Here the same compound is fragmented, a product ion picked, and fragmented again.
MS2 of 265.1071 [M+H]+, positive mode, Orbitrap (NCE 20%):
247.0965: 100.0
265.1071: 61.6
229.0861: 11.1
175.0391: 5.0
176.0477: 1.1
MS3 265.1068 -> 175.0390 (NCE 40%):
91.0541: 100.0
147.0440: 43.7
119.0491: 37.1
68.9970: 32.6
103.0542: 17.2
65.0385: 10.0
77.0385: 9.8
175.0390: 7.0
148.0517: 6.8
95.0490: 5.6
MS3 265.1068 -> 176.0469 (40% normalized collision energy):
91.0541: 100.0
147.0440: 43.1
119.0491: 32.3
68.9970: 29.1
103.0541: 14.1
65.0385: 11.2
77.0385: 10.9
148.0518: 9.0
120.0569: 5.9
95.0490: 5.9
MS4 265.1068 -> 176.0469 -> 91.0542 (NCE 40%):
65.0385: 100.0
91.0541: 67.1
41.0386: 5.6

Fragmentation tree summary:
C14H17O5+ -(C4H10O2)-> C10H7O3+
C14H17O5+ -(C4H9O2)-> C10H8O3+
formula	C14H16O5
class	Coumarins and derivatives
smiles	CC(C)(O)C(O)Cc1cc2ccc(=O)oc2cc1O
name	(+)-Peusedanol
main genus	Peucedanum
